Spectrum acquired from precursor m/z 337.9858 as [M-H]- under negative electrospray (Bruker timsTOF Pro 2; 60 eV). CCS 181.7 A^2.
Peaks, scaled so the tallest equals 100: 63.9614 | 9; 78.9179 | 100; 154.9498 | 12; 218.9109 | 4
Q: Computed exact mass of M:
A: 338.9929
Q: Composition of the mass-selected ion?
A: C14H13BrNO2S-
Q: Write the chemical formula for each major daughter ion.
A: 218.9109 C6H4BrO2S-, 154.9498 C6H4Br-, 78.9179 Br-, 63.9614 O2S-
Q: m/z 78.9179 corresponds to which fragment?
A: Br-
Q: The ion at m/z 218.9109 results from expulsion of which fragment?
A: C8H9N
Q: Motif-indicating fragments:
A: 78.9179 = bromide
Q: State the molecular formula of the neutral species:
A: C14H14BrNO2S
Q: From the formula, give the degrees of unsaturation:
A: 8
Q: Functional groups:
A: sulfonamide, benzene ring, aryl bromide
Q: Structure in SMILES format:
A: Cc1ccc(CNS(=O)(=O)c2ccc(Br)cc2)cc1
